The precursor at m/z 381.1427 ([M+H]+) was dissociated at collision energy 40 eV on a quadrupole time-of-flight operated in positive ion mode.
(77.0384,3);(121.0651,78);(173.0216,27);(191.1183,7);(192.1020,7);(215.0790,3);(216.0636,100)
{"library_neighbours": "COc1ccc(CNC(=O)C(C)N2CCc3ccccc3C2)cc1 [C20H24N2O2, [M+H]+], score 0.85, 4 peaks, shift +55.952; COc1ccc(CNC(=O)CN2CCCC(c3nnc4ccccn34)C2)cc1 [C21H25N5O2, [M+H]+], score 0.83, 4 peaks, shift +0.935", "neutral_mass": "380.1348", "formula": "C19H19F3N2O3", "fragments": "216.0636 C10H9F3NO+, 173.0216 C8H4F3O+, 121.0651 C8H9O+", "diagnostic_ions": "121.0651 = methoxybenzyl; 77.0384 = phenyl", "smiles": "COc1ccc(CC(=O)NCCNC(=O)c2ccc(C(F)(F)F)cc2)cc1"}
